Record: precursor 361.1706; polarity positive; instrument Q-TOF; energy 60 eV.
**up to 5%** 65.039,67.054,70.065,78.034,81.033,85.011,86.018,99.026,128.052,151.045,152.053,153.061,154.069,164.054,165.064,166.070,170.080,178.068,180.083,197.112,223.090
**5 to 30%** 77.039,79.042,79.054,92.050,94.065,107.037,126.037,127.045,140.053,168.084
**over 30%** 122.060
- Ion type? [M+H]+
- Which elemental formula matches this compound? C18H24N4O2S
- What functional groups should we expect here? methoxy; urea; pyridine; piperidine; thiazole
- Name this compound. 3-(4-ethyl-1,3-thiazol-2-yl)-N-[(6-methoxypyridin-2-yl)methyl]piperidine-1-carboxamide
- Tentative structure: c1(CC)csc(C2CCCN(C(=O)NCc3cccc(OC)n3)C2)n1
